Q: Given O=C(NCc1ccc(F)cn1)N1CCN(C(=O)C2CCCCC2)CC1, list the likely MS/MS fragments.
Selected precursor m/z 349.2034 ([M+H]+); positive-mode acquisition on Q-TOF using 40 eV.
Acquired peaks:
strong (>30%): 87.092 110.041 153.047
medium (5-30%): 83.086
weak (<5%): 83.030 113.072 197.166
